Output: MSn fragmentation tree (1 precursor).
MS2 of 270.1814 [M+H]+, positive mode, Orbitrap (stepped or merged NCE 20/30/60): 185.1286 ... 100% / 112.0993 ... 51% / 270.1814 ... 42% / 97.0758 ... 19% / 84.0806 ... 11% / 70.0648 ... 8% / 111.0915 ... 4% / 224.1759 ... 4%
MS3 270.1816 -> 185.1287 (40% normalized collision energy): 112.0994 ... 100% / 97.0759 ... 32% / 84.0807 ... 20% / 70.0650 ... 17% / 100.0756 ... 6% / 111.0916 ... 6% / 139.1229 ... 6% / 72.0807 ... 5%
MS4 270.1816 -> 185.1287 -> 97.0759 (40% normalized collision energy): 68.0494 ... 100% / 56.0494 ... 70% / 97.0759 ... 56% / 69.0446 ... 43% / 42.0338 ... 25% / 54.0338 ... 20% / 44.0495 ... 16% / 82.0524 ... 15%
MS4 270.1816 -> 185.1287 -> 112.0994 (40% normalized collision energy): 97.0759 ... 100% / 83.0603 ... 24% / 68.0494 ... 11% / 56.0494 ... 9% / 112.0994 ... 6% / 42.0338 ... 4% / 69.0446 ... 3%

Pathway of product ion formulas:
C13H24N3O3+ -(C4H7NO)-> C9H17N2O2+ -(C4H8O2)-> C5H9N2+
C13H24N3O3+ -(C4H7NO)-> C9H17N2O2+ -(C3H5O2)-> C6H12N2+
- Chemical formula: C13H23N3O3
- Structure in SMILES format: CC(C(=O)O)N1CCN(C(C)C(=O)NC2CC2)CC1
